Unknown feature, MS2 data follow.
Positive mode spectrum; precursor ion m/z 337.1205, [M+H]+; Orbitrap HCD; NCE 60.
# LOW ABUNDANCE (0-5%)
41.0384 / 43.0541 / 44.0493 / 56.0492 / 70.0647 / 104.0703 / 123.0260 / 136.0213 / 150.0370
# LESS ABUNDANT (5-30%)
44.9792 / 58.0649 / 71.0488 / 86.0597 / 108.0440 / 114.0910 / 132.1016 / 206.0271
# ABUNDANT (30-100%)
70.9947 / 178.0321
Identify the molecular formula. C16H20N2O4S. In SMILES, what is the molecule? c1(-c2nc(CC(=O)N3CCOCC3CCO)cs2)ccc(C)o1.
